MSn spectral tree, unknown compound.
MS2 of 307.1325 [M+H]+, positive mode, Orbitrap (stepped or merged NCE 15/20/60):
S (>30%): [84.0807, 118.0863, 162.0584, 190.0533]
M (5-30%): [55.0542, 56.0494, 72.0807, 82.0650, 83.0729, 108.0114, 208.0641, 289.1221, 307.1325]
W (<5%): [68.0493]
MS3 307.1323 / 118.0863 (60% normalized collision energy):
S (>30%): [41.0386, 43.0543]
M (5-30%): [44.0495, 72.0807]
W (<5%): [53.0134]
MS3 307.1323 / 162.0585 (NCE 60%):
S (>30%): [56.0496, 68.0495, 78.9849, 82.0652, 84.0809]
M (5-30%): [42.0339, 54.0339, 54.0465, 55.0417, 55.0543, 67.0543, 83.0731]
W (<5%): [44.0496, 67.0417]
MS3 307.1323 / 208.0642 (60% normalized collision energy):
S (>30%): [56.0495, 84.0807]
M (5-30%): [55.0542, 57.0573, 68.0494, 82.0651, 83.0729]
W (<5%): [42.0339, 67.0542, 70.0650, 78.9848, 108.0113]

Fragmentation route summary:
C12H23N2O5S+, minus C7H11NO3S gives C5H12NO2+
C12H23N2O5S+, minus C6H11NO3 gives C6H12NO2S+
formula: C12H22N2O5S
smiles: CCCN(CC(=O)O)C(=O)C1CCN(S(C)(=O)=O)CC1
